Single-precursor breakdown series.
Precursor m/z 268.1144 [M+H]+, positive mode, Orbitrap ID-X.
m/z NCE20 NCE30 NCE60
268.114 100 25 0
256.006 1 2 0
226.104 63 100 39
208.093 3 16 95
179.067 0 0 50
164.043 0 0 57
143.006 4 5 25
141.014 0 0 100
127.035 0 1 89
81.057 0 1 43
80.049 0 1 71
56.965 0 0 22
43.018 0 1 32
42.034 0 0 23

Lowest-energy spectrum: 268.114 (C14H16F2NO2+) on top. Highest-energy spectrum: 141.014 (C7H3F2O+) on top.
FORMULA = C14H15F2NO2
SMILES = CC(=O)N1CCC(C(=O)c2ccc(F)cc2F)CC1
